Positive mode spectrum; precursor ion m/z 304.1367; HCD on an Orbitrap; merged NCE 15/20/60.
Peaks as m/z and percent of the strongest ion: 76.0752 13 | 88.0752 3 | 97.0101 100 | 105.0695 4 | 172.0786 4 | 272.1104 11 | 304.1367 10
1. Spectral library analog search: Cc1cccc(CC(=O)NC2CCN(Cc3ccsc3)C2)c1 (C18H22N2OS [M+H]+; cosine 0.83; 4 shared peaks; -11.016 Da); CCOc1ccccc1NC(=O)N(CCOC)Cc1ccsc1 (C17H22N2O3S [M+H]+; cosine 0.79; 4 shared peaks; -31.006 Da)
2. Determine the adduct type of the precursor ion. [M+H]+
3. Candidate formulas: C8H23FN5O2PS (0.0 ppm), C11H20F3NO5 (+0.2 ppm), C17H21NO2S (+0.4 ppm); 15 CHNOPSFCl formulas within 5 ppm
4. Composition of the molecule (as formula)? C17H21NO2S
5. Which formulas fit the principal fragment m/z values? 272.1104 C16H18NOS+, 172.0786 C8H14NOS+, 105.0695 C8H9+, 97.0101 C5H5S+, 76.0752 C3H10NO+
6. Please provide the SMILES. s1ccc(CN(CCOC)C(=O)CCc2ccccc2)c1
